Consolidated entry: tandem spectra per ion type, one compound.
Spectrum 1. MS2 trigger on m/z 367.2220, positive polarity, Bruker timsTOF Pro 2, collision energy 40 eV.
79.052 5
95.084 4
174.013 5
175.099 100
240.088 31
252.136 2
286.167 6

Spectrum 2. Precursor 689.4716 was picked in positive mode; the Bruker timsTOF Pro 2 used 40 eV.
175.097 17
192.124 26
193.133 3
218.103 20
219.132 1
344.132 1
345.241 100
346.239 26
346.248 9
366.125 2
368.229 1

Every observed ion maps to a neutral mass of 344.2328 from 367.2220 as [M+Na]+; 344.2322 from 689.4716 as [2M+H]+.
{"formula": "C18H28N6O", "fragments": "from the [M+Na]+ precursor, 286.167 C15H20N5O+, 240.088 C12H10N5O+, 175.099 C9H11N4+", "smiles": "Cn1ccnc1C(NC(=O)NC1(C)C(C)(C)C1(C)C)c1nccn1C"}
